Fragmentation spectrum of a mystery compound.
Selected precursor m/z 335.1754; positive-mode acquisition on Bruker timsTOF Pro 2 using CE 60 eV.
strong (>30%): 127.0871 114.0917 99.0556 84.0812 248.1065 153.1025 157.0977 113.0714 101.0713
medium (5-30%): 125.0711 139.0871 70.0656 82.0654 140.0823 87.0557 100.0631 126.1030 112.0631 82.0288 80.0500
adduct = [M+H]+
formula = C13H26N4O4S
smiles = CS(=O)(=O)NC1CCCN(C(=O)NCCN2CCOCC2)C1
name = 3-methanesulfonamido-N-[2-(morpholin-4-yl)ethyl]piperidine-1-carboxamide
